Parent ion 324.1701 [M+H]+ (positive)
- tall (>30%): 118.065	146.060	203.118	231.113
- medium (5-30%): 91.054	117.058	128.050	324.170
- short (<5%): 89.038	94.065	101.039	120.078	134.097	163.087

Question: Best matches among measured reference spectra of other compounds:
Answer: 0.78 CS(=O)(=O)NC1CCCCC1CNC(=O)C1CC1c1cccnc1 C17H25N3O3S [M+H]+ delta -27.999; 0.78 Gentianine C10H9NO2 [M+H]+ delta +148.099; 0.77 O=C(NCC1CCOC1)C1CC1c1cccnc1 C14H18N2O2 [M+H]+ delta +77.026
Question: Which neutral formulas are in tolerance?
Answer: C11H25N5O4S (+0.3 ppm), C19H21N3O2 (-1.7 ppm), C12H26FN5S2 (+4.5 ppm), C13H23F2N3O4 (-8.8 ppm); 27 CHNOPSFCl formulas within 10 ppm
Question: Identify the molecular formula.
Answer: C19H21N3O2
Question: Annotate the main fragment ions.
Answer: 231.113 C13H15N2O2+; 203.118 C12H15N2O+; 146.060 C9H8NO+; 134.097 C9H12N+; 128.050 C9H6N+; 118.065 C8H8N+; 117.058 C8H7N+; 91.054 C7H7+
Question: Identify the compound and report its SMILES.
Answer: CC(C)(NC(=O)C1CC1c1cccnc1)C(=O)Nc1ccccc1
Question: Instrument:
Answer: Bruker timsTOF Pro 2
Question: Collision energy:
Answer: stepped 20/40/60 eV
Question: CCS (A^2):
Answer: 176.2
